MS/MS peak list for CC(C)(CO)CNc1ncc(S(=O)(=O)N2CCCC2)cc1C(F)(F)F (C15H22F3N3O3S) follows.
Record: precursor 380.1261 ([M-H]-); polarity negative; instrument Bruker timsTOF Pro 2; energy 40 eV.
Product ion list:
mz 160.0254 intensity 14.6 / mz 173.0336 intensity 26.0 / mz 223.9872 intensity 22.7 / mz 236.9951 intensity 45.8 / mz 246.0983 intensity 100.0 / mz 294.0522 intensity 16.3 / mz 310.0601 intensity 7.1 / mz 380.1249 intensity 57.0
Collision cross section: 183.4
